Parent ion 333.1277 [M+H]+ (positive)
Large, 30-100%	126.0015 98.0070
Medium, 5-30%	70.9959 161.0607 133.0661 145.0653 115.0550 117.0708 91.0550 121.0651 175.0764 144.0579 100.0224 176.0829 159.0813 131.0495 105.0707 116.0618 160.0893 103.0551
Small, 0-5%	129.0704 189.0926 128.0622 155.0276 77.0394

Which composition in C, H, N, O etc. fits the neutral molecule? C17H20N2O3S. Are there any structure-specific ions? 91.0550 = benzyl/tropylium. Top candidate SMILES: COc1cc(CC2CN(C(=O)c3scnc3C)C2)cc(OC)c1. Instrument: Bruker timsTOF Pro 2. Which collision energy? 60 eV. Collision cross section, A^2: 173.8.
